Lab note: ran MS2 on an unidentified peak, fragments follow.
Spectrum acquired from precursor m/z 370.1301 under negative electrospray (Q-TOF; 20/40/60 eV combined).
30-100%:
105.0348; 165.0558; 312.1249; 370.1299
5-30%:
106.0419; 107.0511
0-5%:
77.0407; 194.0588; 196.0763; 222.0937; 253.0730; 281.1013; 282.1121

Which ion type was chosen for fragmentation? [M-H]-. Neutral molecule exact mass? 371.1369. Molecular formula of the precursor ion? C20H20NO6-. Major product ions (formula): 312.1249 C18H18NO4-; 196.0763 C13H10NO-; 165.0558 C9H9O3-; 107.0511 C7H7O-; 106.0419 C7H6O-; 105.0348 C7H5O-; 77.0407 C6H5-. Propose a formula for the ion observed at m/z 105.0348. C7H5O-. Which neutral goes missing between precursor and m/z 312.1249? C2H2O2. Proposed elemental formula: C20H21NO6. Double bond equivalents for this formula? 11. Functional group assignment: ester; amide; methoxy; benzene ring. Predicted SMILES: COC(=O)Cc1ccc(OCC(=O)Nc2ccc3c(c2)OCCCO3)cc1.
